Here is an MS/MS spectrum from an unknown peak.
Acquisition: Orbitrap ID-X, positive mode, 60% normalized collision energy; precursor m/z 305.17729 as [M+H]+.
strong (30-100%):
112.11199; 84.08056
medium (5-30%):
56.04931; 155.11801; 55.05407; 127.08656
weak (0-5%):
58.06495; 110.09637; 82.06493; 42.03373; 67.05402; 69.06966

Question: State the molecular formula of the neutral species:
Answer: C16H21FN4O
Question: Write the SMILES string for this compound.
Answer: CCN1CCCC1CNc1nnc(Cc2ccccc2F)o1
